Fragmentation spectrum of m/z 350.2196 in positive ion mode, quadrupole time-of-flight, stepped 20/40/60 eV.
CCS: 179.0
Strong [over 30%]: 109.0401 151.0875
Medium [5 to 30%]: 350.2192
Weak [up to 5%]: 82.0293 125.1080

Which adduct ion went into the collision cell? [M+H]+
Which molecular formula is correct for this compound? C17H27N5O3
Major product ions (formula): 151.0875 C8H11N2O+, 109.0401 C5H5N2O+
Predicted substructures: amide, methoxy, urea, piperidine, pyrazole
Any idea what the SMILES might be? COCCN1C(=O)NC2CN(C(=O)c3cnn(C(C)C)c3C)CCC21
